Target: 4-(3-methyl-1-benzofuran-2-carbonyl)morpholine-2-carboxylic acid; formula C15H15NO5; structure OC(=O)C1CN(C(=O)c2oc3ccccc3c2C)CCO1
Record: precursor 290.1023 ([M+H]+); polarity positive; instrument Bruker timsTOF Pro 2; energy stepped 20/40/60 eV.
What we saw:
77.0388 = 106
86.0601 = 28
103.0546 = 220
115.0547 = 29
131.0493 = 33
159.0445 = 999
244.0971 = 54
290.1026 = 79
CCS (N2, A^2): 162.1
